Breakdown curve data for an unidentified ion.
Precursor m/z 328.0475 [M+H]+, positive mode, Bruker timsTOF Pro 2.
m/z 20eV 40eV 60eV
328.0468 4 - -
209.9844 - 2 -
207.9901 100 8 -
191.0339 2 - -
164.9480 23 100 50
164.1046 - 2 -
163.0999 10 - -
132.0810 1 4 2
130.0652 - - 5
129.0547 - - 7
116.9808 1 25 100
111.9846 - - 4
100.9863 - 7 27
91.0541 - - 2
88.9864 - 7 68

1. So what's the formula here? C14H14FNO3S2
2. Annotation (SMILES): O=S(=O)(c1sccc1F)N1CCOCC1c1ccccc1
